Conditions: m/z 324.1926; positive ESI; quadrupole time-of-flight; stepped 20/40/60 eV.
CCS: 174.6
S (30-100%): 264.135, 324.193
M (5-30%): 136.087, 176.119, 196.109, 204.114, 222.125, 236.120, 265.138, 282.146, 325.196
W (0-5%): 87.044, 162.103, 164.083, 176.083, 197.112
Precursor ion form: [M+H]+
Molecular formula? C16H25N3O4
Translate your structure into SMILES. COC(=O)C1CCc2nnc(C3(OC(C)C)CCOC3)n2CC1
